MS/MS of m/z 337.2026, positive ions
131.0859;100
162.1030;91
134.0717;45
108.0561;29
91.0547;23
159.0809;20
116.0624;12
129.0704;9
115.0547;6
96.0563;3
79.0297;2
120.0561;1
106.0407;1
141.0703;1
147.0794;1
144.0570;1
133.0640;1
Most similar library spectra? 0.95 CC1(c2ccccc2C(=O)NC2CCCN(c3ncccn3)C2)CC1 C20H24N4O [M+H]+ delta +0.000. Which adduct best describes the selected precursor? [M+H]+. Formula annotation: C20H24N4O. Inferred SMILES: c1(C2CC2)ccc(C)cc1C(=O)NC1CCCN(c2ncccn2)C1. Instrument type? Bruker timsTOF Pro 2. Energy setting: 40 eV. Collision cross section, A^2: 181.6.
